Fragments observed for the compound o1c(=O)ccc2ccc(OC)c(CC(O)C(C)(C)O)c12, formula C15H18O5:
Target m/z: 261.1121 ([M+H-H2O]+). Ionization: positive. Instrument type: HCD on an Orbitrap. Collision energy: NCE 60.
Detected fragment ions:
S 30-100% at m/z 131.0488 [C9H7O+].
M 5-30% at m/z 103.0539 [C8H7+]	189.0544 [C11H9O3+].
W 0-5% at m/z 95.0488	159.0437 [C10H7O2+]	105.0695.
